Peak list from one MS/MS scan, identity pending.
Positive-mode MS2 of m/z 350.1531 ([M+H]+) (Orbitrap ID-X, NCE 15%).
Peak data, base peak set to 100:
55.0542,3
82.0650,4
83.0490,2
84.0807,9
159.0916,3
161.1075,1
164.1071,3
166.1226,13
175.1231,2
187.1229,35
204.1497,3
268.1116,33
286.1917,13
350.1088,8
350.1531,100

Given [M+H]+, one obtains M = 350.1531 - 1.0073 = 349.1458 Da.
At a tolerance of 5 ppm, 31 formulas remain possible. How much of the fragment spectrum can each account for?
C17H23N3O3S -0.5 ppm, 100%
C15H17F2N7O -1.3 ppm, 89%
C11H24N7O2PS +2.4 ppm, 89%
C10H20FN9O2S +3.9 ppm, 89%
The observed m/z 286.1917 matches C17H24N3O+, which is contained in C17H23N3O3S and absent from C15H17F2N7O.
Since C17H23N3O3S explains more fragment intensity than any rival, it was chosen (-0.5 ppm, RDBE 8).
The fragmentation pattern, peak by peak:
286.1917 C17H24N3O+, loss of sulfur dioxide (O2S)
268.1116 C12H18N3O2S+, loss of C5H6O
187.1229 C12H15N2+, loss of C5H9NO3S
166.1226 C10H16NO+, loss of C7H8N2O2S
84.0807 C5H10N+, loss of C12H14N2O3S; tetrahydropyridinium (piperidine type)
The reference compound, CN1c2ccccc2N(C2CCN(C(=O)C3CCC3)CC2)S1(=O)=O, has the formula C17H23N3O3S.
Caveat: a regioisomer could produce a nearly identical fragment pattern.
